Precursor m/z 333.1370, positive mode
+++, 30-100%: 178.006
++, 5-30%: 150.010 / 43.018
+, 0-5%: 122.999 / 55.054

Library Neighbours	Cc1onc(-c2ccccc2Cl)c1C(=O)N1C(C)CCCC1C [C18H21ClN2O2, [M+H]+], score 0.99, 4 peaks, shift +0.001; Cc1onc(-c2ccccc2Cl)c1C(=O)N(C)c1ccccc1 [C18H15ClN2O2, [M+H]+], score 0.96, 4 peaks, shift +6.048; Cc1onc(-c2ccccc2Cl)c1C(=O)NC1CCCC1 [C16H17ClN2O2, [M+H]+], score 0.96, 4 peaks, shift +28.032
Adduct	[M+H]+
Candidate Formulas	C14H22FN2O4P (-1.2 ppm), C18H21ClN2O2 (+1.7 ppm), C9H17FN10OS (+1.7 ppm); 32 CHNOPSFCl formulas within 5 ppm
Formula	C18H21ClN2O2
Fragments	178.006 C9H5ClNO+, 150.010 C8H5ClN+
Smiles	Cc1onc(-c2ccccc2Cl)c1C(=O)N1CC(C)CC(C)C1
Instrument	Orbitrap ID-X
Collision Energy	60% (normalized)
